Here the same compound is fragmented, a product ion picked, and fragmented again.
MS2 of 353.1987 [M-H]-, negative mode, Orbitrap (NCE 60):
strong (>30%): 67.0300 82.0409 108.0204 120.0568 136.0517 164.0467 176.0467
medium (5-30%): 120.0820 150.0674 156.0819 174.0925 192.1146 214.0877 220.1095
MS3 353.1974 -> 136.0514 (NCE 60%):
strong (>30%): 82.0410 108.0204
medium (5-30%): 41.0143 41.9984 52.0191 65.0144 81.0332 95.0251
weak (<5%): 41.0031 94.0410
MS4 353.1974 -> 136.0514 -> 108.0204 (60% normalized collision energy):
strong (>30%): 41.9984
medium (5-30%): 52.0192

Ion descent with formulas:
C20H25N4O2- -(C14H19NO)-> C6H6N3O- -(C2H4)-> C4H2N3O-
1. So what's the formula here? C20H26N4O2
2. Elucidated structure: Cc1cccc(N2CC(C(=O)Nc3ccnn3C(C)(C)C)CC2=O)c1C
